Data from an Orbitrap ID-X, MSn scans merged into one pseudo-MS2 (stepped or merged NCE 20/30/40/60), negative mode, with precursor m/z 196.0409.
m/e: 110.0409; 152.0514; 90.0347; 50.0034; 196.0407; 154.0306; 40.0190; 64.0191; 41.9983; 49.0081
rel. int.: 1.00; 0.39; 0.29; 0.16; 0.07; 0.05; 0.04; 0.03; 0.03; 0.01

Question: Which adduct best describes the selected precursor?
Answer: [M-H]-
Question: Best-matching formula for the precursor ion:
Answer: C9H7FNO3-
Question: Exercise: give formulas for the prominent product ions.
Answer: 154.0306 C7H5FNO2-; 152.0514 C8H7FNO-; 110.0409 C6H5FN-; 90.0347 C6H4N-; 40.0190 C2H2N-
Question: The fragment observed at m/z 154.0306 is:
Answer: C7H5FNO2-
Question: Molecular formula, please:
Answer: C9H8FNO3
Question: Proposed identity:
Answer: 2-Acetamido-4-fluorobenzoic acid
Question: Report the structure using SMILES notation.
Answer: CC(=O)Nc1cc(F)ccc1C(=O)O
